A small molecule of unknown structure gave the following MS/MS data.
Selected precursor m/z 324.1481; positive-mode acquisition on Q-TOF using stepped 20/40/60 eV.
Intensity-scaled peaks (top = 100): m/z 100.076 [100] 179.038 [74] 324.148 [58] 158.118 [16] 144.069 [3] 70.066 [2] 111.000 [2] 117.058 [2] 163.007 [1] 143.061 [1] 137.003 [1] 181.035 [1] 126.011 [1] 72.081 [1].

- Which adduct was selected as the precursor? [M+H]+
- Composition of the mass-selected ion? C16H23ClN3O2+
- Peak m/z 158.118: C8H16NO2+
- Which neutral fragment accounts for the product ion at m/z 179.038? C7H15NO2
- Are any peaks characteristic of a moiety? 100.076 = methylene-morpholinium
- What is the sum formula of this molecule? C16H22ClN3O2
- Annotated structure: C1OCCN(Cc2nc3ccc(Cl)cc3n2C)C1CCOC
- Best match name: 6-chloro-2-{[3-(2-methoxyethyl)morpholin-4-yl]methyl}-1-methyl-1H-1,3-benzodiazole
